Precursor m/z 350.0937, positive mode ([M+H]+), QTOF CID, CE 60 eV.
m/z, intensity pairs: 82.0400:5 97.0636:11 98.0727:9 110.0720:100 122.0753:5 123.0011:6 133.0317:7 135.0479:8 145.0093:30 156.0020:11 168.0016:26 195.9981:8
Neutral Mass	349.0854
Precursor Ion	C14H14ClFN7O+
Formula	C14H13ClFN7O
Groups	amide, benzene ring, aryl fluoride, aryl chloride
Smiles	Cn1ncnc1CCNC(=O)c1cn(-c2cccc(Cl)c2F)nn1
Name	1-(3-chloro-2-fluorophenyl)-N-[2-(1-methyl-1H-1,2,4-triazol-5-yl)ethyl]-1H-1,2,3-triazole-4-carboxamide
